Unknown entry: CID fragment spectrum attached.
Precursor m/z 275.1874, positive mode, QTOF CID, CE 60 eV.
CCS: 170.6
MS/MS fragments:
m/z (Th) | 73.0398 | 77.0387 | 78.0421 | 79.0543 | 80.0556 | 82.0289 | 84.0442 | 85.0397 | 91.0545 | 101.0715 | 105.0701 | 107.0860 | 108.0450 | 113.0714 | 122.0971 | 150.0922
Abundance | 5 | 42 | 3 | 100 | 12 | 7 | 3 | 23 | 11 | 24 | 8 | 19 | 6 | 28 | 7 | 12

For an [M+H]+ ion, the uncharged species has mass 275.1874 - 1.0073 = 274.1801 Da.
Accurate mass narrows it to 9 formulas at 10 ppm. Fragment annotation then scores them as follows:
C12H23FN4O2 -1.4 ppm, 71%
C15H22N4O +2.8 ppm, 95%
C13H27N2O2P -3.3 ppm, 71%
C12H26N4OS -9.5 ppm, 70%
Formula C15H22N4O matches the most product ion signal (+2.8 ppm, 7 rings plus double bonds).
Fragments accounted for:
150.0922 C9H12NO+, loss of C6H11N3
113.0714 C5H9N2O+, loss of C10H14N2
107.0860 C8H11+, loss of C7H12N4O
101.0715 C4H9N2O+, loss of C11H14N2
85.0397 C3H5N2O+, loss of C12H18N2
79.0543 C6H7+, loss of C9H16N4O
77.0387 C6H5+, loss of C9H18N4O
The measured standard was N-[3-(1H-imidazol-1-yl)propyl]-3-azatricyclo[4.2.1.0,2,5]nonane-3-carboxamide (C15H22N4O), SMILES O=C(NCCCn1ccnc1)N1CC2C3CCC(C3)C21.
